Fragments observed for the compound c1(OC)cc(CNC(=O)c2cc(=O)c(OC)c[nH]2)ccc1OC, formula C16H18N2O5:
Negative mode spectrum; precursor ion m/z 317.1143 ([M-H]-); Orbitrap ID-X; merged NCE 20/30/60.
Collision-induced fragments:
Major, >30%: 302.091 [C15H14N2O5-],317.114 [C16H17N2O5-]. Moderate, 5-30%: 41.998 [CNO-],81.022 [C4H3NO-],109.017 [C5H3NO2-],134.025 [C7H4NO2-],135.033 [C7H5NO2-],150.056 [C8H8NO2-]. Minor, <5%: 65.998,108.009 [C5H2NO2-],110.025 [C5H4NO2-],123.020 [C5H3N2O2-],124.040 [C6H6NO2-],136.004 [C6H2NO3-],163.015 [C7H3N2O3-],287.068 [C14H11N2O5-].
